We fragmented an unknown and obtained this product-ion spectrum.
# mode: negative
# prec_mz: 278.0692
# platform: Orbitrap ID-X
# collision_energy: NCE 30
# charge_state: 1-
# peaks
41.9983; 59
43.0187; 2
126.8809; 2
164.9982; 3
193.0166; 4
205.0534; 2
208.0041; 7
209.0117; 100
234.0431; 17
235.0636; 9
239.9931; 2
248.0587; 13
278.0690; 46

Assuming [M-H]-, what neutral mass results? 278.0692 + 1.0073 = 279.0765 Da.
Accurate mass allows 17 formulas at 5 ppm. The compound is C13H14ClN3O2 (-3.5 ppm, 8 rings plus double bonds).
Fragment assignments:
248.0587 C12H11ClN3O-, loss of formaldehyde (CH2O)
235.0636 C12H12ClN2O-, loss of isocyanic acid (CHNO)
234.0431 C11H9ClN3O-, loss of C2H4O
193.0166 C9H6ClN2O-, loss of C4H7NO
164.9982 C8H4ClNO-, loss of C5H9N2O
41.9983 CNO-, loss of C12H13ClN2O; cyanate
Rough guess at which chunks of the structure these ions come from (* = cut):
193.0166 *C1=NC(=O)N(c2ccc(Cl)cc2)C1
164.9982 *CN(C(*)=O)c1ccc(Cl)cc1
Identify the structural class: Benzene and substituted derivatives / Halobenzenes
Best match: Imepitoin (C13H14ClN3O2), SMILES O=C1N=C(N2CCOCC2)CN1c1ccc(Cl)cc1
